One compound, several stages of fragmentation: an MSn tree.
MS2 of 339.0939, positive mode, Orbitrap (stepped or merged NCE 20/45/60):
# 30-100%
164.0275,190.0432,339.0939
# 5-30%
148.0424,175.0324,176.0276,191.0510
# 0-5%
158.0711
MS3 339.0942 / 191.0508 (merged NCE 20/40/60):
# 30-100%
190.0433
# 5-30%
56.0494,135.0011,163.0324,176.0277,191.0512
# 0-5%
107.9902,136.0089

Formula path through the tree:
C14H19N4O2S2+, minus C5H10NO2S gives C9H9N3S+
- Precursor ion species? [M+H]+
- Which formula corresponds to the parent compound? C14H18N4O2S2
- Assigned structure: CN(CC1CN(c2ncnc3ccsc23)C1)S(=O)(=O)C1CC1
- Compound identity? N-methyl-N-[(1-{thieno[3,2-d]pyrimidin-4-yl}azetidin-3-yl)methyl]cyclopropanesulfonamide
